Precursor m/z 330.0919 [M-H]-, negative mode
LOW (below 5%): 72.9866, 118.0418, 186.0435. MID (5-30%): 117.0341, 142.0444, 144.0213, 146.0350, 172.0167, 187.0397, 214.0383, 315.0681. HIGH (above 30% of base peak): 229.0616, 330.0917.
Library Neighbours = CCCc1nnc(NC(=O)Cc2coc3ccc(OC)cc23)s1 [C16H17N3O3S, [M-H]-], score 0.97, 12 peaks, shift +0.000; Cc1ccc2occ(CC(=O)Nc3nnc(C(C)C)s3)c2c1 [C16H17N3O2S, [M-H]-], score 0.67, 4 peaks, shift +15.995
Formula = C16H17N3O3S
Precursor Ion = C16H16N3O3S-
Fragments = 315.0681 C15H13N3O3S-, 187.0397 C11H7O3-, 142.0444 C5H8N3S-, 117.0341 C8H5O-
Neutral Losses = CH3 (a methyl radical) to 315.0681
Smiles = COc1ccc2occ(CC(=O)Nc3nnc(C(C)C)s3)c2c1
Instrument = Bruker timsTOF Pro 2
Collision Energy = stepped 20/40/60 eV
Ccs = 179.2
